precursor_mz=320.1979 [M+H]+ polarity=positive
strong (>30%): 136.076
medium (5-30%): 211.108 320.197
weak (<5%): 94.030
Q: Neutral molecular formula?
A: C17H25N3O3
Q: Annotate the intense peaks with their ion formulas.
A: 211.108 C10H15N2O3+; 136.076 C8H10NO+; 94.030 C5H4NO+
Q: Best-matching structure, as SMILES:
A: CC(=O)N1CCOC2CCN(C(=O)c3cccn3C(C)C)CC21
Q: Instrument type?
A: Bruker timsTOF Pro 2
Q: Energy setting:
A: 20 eV
Q: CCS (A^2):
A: 172.2
